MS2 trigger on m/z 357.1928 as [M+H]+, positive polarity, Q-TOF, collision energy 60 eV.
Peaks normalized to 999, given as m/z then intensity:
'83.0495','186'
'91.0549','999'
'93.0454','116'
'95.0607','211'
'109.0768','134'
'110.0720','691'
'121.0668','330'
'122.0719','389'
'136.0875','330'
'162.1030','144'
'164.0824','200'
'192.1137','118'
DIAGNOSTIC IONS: 91.0549 = benzyl/tropylium
FORMULA: C19H24N4O3
GROUPS: amide, methoxy, aniline nitrogen, benzene ring, pyrimidine
SMILES: COc1ccccc1CC(=O)NC1CCOCC1Nc1ccnc(C)n1
NAME: 2-(2-methoxyphenyl)-N-[(3S,4S)-3-[(2-methylpyrimidin-4-yl)amino]oxan-4-yl]acetamide
